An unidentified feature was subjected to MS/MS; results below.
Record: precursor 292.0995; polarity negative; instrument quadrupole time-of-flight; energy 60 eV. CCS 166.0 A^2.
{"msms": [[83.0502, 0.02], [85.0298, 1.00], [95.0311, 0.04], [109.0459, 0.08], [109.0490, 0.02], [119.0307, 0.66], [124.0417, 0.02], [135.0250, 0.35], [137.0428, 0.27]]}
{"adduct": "[M-H]-", "neutral_mass": "293.1063", "precursor_ion": "C15H15FNO4-", "formula": "C15H16FNO4", "smiles": "O=C(O)C1(C(=O)N2CCOC(c3ccc(F)cc3)C2)CC1"}
